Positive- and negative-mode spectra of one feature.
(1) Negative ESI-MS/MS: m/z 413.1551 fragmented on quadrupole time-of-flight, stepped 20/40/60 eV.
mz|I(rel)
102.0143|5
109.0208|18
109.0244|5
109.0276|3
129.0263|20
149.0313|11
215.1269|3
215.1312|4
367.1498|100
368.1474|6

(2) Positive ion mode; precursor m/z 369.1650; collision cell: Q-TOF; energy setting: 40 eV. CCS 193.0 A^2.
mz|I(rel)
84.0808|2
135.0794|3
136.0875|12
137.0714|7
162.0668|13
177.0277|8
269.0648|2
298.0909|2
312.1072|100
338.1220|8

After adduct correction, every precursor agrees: 368.1569 from 413.1551 as [M+HCOO]-; 368.1577 from 369.1650 as [M+H]+.
Q: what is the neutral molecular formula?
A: C16H19F3N6O
Q: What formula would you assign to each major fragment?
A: from the [M+HCOO]- precursor, 367.1498 C16H18F3N6O-, 149.0313 C5H4F3N2-, 129.0263 C5H3F2N2-, 109.0208 C5H2FN2-
Q: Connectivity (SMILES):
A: CN1CCN(c2ccc(NC(=O)c3cnn(CC(F)(F)F)c3)cn2)CC1
